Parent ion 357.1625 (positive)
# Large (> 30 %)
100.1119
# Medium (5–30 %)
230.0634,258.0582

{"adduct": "[M+H]+", "neutral_mass": "356.1558", "candidate_formulas": "C19H26ClFO3 (-0.6 ppm), C20H24N2O2S (-1.8 ppm), C20H21FN2O3 (+4.5 ppm); 35 CHNOPSFCl formulas within 5 ppm", "formula": "C20H24N2O2S", "fragments": "258.0582 C14H12NO2S+, 230.0634 C13H12NOS+, 100.1119 C6H14N+", "smiles": "CC(C)C1CN(C(=O)C(Cc2ccccc2)NC(=O)c2cccs2)C1", "instrument": "Orbitrap ID-X", "collision_energy": "NCE 15"}
